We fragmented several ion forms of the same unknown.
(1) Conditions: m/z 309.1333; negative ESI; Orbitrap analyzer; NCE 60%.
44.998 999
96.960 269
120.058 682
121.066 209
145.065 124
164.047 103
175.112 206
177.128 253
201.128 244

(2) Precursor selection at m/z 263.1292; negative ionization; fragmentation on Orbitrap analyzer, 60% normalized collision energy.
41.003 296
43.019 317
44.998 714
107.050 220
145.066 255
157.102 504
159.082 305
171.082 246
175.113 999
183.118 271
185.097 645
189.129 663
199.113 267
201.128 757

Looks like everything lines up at 264.1351 from 309.1333 as [M+HCOO]-, 264.1365 from 263.1292 as [M-H]- neutral.
Neutral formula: C15H20O4
Label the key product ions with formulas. from the [M+HCOO]- precursor, 201.128 C14H17O-, 177.128 C12H17O-, 121.066 C8H9O-, 120.058 C8H8O-, 44.998 CHO2-
Resolved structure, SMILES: CC1=C2CC(C)(C)CC2C(O)C2=C(C1)C(=O)OC2O
Compound: Blennin B
